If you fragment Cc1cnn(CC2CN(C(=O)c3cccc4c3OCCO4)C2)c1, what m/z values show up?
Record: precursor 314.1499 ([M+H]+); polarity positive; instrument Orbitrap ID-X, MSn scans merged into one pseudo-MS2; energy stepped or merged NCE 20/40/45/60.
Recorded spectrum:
strong (>30%): 107.013 [C6H3O2+] 153.102 163.039 [C9H7O3+] 314.150 [C17H20N3O3+]
medium (5-30%): 51.023 [C4H3+] 55.018 [C3H3O+] 79.054 [C6H7+] 95.049 [C6H7O+] 95.060 [C5H7N2+] 107.049 [C7H7O+] 232.097 [C13H14NO3+] 258.124 [C14H16N3O2+]
